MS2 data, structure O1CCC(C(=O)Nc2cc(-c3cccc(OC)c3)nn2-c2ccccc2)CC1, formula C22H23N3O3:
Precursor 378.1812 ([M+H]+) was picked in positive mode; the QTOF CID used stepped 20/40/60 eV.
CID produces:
93.057, 2 / 106.066, 8 / 119.060, 4 / 133.074, 7 / 222.102, 3 / 223.111, 10 / 224.105, 3 / 225.102, 4 / 251.106, 7 / 266.129, 80 / 378.182, 100
Ion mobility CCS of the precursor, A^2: 198.8
